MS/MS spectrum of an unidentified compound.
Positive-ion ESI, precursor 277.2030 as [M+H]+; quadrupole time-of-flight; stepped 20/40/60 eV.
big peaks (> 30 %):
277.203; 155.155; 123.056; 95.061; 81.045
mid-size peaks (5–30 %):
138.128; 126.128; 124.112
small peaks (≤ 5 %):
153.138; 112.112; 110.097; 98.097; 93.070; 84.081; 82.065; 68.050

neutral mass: 276.1950
precursor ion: C15H25N4O+
fragments: 155.155 C9H19N2+, 126.128 C8H16N+, 123.056 C6H7N2O+, 95.061 C5H7N2+, 81.045 C4H5N2+
formula: C15H24N4O
rdbe: 6
groups: amide; tertiary amine; piperidine; pyrrolidine; imidazole
smiles: CN1CCCC2(CCN(C(=O)CCc3c[nH]cn3)C2)C1
